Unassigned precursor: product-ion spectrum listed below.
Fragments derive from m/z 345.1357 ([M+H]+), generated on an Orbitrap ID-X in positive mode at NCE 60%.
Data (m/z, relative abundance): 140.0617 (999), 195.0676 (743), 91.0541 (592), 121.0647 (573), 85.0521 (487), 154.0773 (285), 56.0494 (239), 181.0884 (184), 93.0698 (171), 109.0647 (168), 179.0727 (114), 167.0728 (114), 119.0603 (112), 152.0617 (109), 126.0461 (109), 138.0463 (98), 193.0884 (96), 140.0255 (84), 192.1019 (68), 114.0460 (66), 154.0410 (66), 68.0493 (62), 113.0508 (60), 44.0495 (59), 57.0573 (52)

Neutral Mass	344.1285
Fragments	195.0676 C8H8FN4O+; 181.0884 C8H10FN4+; 154.0773 C7H9FN3+; 140.0617 C6H7FN3+; 121.0647 C8H9O+; 91.0541 C7H7+; 85.0521 C4H7NO+; 56.0494 C3H6N+
Formula	C17H17FN4O3
Smiles	Cc1ccccc1OCC(=O)N1CCN(c2ncc(F)cn2)C(=O)C1
